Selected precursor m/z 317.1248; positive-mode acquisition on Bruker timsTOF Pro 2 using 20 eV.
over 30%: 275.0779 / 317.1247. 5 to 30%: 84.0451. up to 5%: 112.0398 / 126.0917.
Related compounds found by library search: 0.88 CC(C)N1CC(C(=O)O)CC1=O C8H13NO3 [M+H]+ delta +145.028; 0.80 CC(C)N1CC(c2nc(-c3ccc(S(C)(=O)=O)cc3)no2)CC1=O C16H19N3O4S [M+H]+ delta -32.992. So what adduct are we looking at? [M+H]+. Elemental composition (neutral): C15H16N4O4. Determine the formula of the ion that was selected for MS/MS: C15H17N4O4+. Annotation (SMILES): CC(C)N1CC(c2nc(-c3ccc([N+](=O)[O-])cc3)no2)CC1=O.
